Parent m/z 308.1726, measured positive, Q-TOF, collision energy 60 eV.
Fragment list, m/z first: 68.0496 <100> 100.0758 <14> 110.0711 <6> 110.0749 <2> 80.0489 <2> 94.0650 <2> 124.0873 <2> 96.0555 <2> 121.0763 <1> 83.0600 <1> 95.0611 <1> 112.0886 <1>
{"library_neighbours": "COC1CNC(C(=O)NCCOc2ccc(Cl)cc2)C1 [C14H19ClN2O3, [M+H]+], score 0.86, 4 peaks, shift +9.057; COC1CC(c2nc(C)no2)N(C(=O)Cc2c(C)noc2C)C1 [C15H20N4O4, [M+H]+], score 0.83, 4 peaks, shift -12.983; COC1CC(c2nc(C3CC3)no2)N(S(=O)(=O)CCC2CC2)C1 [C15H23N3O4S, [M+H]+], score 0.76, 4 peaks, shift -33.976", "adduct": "[M+H]+", "formula": "C14H21N5O3", "smiles": "Cn1cc(N2CCN(C(=O)C3CC(OC)CN3)CC2=O)cn1"}
